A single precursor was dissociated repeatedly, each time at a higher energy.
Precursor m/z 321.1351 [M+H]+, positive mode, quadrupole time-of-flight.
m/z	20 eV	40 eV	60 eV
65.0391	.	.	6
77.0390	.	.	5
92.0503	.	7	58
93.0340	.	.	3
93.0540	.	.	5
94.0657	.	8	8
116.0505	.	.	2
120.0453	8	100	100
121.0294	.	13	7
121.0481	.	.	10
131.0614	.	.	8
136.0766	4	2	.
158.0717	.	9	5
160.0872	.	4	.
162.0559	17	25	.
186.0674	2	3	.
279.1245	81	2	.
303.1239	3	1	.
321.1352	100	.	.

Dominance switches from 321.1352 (C18H17N4O2+) to 120.0453 (C7H6NO+) across the collision energy range.
Q: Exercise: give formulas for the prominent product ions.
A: 279.1245 C16H15N4O+; 162.0559 C9H8NO2+; 120.0453 C7H6NO+; 92.0503 C6H6N+
Q: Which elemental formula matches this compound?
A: C18H16N4O2
Q: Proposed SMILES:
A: CC(=O)Nc1ccc(C(=O)Nc2ccc(-c3cc[nH]n3)cc2)cc1
